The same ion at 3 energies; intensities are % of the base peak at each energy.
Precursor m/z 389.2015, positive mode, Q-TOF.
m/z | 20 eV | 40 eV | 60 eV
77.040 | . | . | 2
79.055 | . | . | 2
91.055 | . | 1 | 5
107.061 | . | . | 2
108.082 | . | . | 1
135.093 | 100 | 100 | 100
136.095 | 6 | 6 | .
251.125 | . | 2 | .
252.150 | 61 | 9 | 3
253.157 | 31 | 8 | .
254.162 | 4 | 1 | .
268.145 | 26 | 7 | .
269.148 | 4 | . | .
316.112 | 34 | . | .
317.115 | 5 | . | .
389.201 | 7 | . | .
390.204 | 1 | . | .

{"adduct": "[M+H]+", "fragments": "316.112 C16H18N3O2S+, 252.150 C16H18N3+, 135.093 C8H11N2+", "formula": "C20H28N4O2S", "smiles": "CCN(CC)S(=O)(=O)c1ccc2c(c1)CCN2Cc1cc2n(n1)CCCC2"}
